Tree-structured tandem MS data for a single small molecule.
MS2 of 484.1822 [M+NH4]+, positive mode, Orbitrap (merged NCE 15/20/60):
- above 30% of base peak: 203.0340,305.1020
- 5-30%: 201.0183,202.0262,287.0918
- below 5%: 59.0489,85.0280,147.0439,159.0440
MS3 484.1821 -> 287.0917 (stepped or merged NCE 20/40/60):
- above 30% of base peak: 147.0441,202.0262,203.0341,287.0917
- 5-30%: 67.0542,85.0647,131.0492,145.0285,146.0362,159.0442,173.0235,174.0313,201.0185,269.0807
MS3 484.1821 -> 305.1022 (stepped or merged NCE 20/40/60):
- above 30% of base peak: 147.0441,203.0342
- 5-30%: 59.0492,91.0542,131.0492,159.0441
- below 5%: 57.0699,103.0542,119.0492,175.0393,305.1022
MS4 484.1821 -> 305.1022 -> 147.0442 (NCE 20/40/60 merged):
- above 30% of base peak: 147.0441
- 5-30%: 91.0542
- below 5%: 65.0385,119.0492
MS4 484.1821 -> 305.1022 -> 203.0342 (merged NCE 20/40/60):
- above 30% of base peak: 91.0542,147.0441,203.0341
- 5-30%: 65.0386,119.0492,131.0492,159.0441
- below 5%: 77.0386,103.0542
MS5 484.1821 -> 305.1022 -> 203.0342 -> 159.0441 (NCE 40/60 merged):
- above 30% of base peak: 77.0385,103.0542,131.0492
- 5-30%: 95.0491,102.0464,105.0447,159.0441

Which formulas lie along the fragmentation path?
C22H30NO11+ -(C6H15NO6)-> C16H15O5+
C22H30NO11+ -(C6H13NO5)-> C16H17O6+ -(C5H10O2)-> C11H7O4+ -(CO2)-> C10H7O2+
formula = C22H26O11
smiles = c1coc2cc3oc(=O)ccc3c(OCC(O)C(C)(C)OC3OC(CO)C(O)C(O)C3O)c12
reported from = Prangos pabularia
